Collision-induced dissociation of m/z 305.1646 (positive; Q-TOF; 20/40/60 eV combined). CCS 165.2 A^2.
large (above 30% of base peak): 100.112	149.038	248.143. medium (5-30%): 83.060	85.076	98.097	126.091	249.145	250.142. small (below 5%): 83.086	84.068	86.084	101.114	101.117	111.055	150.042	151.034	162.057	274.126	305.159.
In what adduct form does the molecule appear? [M+H]+. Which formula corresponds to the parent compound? C12H24N4O3S. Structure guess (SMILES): CNC(=O)N1CCN(S(=O)(=O)N2CCCCCC2)CC1.
